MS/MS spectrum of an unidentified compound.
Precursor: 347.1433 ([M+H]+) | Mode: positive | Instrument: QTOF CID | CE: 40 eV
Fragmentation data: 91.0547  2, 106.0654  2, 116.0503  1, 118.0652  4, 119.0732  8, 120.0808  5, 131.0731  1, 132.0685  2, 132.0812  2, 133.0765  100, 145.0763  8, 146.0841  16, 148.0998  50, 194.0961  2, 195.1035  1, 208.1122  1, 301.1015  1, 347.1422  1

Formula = C18H22N2O3S
Smiles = CCOCc1cccc(S(=O)(=O)Nc2cccc3c2CN(C)C3)c1
